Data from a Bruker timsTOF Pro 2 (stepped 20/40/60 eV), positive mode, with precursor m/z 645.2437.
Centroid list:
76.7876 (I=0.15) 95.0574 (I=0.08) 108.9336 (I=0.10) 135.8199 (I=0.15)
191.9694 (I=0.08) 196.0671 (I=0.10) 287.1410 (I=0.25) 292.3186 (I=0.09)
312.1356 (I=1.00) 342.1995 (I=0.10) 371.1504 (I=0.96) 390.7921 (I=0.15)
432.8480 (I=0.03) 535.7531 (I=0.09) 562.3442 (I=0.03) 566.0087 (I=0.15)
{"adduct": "[2M+Na]+", "formula": "C17H17N3O3", "precursor_ion": "C34H34N6NaO6+", "smiles": "COC(=O)C1CCc2nnc(-c3cc4ccccc4o3)n2CC1", "name": "methyl 3-(1-benzofuran-2-yl)-5H,6H,7H,8H,9H-[1,2,4]triazolo[4,3-a]azepine-7-carboxylate"}
